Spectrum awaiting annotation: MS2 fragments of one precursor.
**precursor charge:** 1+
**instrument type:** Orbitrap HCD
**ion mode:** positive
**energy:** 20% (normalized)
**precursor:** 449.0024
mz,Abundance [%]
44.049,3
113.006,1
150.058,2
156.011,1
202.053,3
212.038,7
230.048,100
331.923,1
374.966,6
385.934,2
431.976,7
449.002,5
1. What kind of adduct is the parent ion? [M+H]+
2. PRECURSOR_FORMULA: C15H18IN2O4S+
3. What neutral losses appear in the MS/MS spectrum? H3N (ammonia) to 431.976
4. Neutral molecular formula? C15H17IN2O4S
5. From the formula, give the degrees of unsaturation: 8
6. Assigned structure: CCOC(=O)C(N)CSC1CC(=O)N(c2ccc(I)cc2)C1=O
